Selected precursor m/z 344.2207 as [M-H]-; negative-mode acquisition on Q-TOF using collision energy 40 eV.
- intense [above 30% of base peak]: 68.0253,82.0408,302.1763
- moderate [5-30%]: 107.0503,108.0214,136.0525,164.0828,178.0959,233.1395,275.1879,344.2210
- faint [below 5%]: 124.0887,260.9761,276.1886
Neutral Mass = 345.2277
Precursor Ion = C17H26N7O-
Neutral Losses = C3H6 (propene) to 302.1763
Formula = C17H27N7O
Groups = amide; tertiary amine; piperidine; pyrazole
Smiles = CC(C(=O)Nc1ccnn1C(C)C)N1CCCC(Cn2cncn2)C1
